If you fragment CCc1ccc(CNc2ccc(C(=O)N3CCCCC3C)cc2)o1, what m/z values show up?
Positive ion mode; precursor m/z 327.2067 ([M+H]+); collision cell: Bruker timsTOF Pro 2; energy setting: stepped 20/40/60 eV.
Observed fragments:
92.0500: 7 <C6H6N+>
94.0417: 4 <C6H6O+>
98.0970: 3 <C6H12N+>
109.0653: 100 <C7H9O+>
120.0448: 50 <C7H6NO+>
126.0917: 5 <C7H12NO+>
228.1024: 54 <C14H14NO2+>
327.2074: 75 <C20H27N2O2+>
CCS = 189.2
